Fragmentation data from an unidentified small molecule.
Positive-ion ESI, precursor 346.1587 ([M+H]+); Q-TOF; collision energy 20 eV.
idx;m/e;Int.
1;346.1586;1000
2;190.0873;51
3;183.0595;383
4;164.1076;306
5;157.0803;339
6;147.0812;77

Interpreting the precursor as [M+H]+ gives M = 346.1587 - 1.0073, i.e. 345.1514 Da.
Elemental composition C18H23N3O2S (+0.9 ppm, RDBE 9), picked from 57 formulas within 10 ppm.
Product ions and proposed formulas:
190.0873 C11H12NO2+, loss of C7H12N2S
183.0595 C8H11N2OS+, loss of C10H13NO
164.1076 C10H14NO+, loss of C8H10N2OS
157.0803 C7H13N2S+, loss of C11H11NO2
147.0812 C10H11O+, loss of C8H13N3OS
Likely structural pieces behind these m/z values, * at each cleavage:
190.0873 *C(=O)N1CCCC1c1ccc(O)cc1
183.0595 *C(=O)Nc1nc(C(C)C)c(C)s1
164.1076 *N1CCCC1c1ccc(O)cc1
157.0803 *Nc1nc(C(C)C)c(C)s1
Confirmed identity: 2-(4-hydroxyphenyl)-N-[5-methyl-4-(propan-2-yl)-1,3-thiazol-2-yl]pyrrolidine-1-carboxamide, C18H23N3O2S, Cc1sc(NC(=O)N2CCCC2c2ccc(O)cc2)nc1C(C)C
